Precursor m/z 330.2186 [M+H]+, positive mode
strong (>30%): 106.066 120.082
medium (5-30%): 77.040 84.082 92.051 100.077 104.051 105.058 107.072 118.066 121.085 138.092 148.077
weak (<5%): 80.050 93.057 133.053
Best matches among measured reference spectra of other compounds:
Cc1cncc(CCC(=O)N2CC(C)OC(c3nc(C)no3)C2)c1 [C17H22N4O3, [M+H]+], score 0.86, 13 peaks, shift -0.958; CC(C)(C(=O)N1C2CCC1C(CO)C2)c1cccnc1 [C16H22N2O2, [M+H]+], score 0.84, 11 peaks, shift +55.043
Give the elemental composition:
C19H27N3O2
IHD?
8
Which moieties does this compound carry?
amide; lactam; pyridine; piperidine
Write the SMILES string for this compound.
C(=O)(CC(C)c1ccncc1)N1CCC(N2CCCCC2=O)CC1
Molecule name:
1'-[3-(pyridin-4-yl)butanoyl]-[1,4'-bipiperidin]-2-one
Which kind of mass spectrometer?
Bruker timsTOF Pro 2
Energy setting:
60 eV
CCS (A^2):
176.3
